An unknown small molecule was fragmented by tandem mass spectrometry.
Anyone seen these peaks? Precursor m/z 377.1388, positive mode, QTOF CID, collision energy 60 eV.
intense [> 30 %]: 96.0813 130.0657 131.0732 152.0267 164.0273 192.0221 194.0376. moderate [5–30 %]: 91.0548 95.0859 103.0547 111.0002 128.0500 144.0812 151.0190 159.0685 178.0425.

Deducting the [M+H]+ adduct from the precursor gives 377.1388 - 1.0073 = 376.1315 Da.
Taking C18H21ClN4O3 from the 125 candidates at 10 ppm (+3.5 ppm error, RDBE 10).
Annotated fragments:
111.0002 C6H4Cl+, loss of C12H18N4O3
96.0813 C6H10N+, loss of C12H12ClN3O3
95.0859 C7H11+, loss of C11H11ClN4O3
91.0548 C7H7+, loss of C11H15ClN4O3
Product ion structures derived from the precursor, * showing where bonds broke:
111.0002 *c1ccccc1Cl
96.0813 *CC1CCCN(*)C1
Conclusion: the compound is Cc1c(C(=O)N2CCCC(CCC(=O)O)C2)nnn1-c1ccccc1Cl, formula C18H21ClN4O3.
Caveat: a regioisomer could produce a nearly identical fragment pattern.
